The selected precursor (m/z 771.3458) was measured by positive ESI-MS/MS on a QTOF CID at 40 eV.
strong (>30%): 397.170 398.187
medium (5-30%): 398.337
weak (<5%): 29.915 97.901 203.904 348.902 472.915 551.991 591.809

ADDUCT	[2M+Na]+
FORMULA	C19H26N4O2S
